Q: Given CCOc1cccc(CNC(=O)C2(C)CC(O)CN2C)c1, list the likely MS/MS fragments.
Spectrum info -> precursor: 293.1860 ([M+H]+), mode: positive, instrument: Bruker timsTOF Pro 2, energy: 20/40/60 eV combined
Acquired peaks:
strong (>30%): 96.082 [C6H10N+] 114.092 [C6H12NO+]
medium (5-30%): 81.058 [C5H7N+] 293.187 [C16H25N2O3+]
weak (<5%): 80.050 [C5H6N+]
CCS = 176.2
